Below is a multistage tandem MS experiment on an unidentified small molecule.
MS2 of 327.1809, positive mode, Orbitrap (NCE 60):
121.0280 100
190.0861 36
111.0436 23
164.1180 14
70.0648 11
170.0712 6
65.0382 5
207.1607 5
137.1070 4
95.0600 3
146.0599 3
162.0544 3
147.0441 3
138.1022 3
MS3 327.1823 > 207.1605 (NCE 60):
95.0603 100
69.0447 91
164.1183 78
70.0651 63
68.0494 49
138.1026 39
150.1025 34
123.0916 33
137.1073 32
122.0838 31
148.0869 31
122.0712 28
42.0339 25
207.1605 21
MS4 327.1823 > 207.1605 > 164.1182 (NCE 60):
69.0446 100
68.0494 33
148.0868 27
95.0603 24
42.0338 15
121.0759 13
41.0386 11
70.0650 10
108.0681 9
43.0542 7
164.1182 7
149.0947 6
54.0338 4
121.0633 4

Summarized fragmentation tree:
C18H23N4O2+ -(C7H4O2)-> C11H19N4+ -(C2H5N)-> C9H14N3+
adduct	[M+H]+
formula	C18H22N4O2
smiles	CC(C)c1nccc(N2CCN(C(=O)c3cccc(O)c3)CC2)n1
